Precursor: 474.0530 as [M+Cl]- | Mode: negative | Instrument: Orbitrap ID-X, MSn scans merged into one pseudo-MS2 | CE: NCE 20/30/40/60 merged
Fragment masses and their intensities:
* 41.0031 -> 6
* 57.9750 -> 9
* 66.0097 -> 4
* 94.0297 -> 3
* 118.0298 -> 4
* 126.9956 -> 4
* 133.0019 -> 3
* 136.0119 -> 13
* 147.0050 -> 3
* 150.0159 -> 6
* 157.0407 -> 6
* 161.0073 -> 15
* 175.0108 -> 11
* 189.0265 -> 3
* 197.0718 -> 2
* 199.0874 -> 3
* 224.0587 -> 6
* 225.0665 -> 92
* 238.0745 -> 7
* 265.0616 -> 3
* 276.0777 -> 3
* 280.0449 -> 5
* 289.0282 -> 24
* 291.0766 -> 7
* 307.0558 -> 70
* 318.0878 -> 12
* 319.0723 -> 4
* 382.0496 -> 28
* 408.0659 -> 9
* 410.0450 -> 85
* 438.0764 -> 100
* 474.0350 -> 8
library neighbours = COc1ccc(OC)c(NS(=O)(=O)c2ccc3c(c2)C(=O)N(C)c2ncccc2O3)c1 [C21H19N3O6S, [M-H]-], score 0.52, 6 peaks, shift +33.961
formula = C21H17N3O6S
precursor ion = C21H17ClN3O6S-
fragments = 438.0764 C21H16N3O6S-, 410.0450 C19H12N3O6S-, 225.0665 C13H9N2O2-
smiles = CN1C(=O)c2cc(S(=O)(=O)Nc3ccc4c(c3)OCCO4)ccc2Oc2cccnc21
